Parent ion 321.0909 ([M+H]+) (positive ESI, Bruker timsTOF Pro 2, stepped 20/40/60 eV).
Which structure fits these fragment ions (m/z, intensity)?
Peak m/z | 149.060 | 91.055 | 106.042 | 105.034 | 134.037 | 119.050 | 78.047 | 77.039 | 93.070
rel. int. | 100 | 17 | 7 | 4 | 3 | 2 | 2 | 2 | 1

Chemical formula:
C15H16N2O4S
What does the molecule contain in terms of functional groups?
carboxylic acid; amide; methoxy; benzene ring; thiazole
Which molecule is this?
2-{1-[(2-methoxy-4-methylphenyl)formamido]ethyl}-1,3-thiazole-5-carboxylic acid
Putative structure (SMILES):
COc1cc(C)ccc1C(=O)NC(C)c1ncc(C(=O)O)s1
